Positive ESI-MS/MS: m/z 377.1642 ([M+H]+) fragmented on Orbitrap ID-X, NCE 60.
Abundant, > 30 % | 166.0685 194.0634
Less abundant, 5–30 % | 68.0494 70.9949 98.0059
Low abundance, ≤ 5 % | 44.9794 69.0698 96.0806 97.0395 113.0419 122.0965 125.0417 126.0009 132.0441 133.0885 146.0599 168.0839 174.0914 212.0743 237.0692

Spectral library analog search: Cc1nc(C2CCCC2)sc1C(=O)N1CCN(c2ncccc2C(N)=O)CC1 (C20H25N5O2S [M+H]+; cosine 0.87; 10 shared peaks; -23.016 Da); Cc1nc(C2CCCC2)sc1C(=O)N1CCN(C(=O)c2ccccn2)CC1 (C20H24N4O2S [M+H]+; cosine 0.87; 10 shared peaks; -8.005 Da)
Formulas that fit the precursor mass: C18H24N4O3S (0.0 ppm), C17H26ClFN2O4 (+1.1 ppm), C14H28F3N2O2PS (+2.1 ppm), C13H28O12 (-3.1 ppm); 50 CHNOPSFCl formulas within 5 ppm
What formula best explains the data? C18H24N4O3S
What's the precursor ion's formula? C18H25N4O3S+
For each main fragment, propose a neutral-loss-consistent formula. 194.0634 C10H12NOS+, 166.0685 C9H12NS+, 98.0059 C4H4NS+
2D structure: CCc1nnc(C2CC(O)CN2C(=O)c2sc(C3CCCC3)nc2C)o1
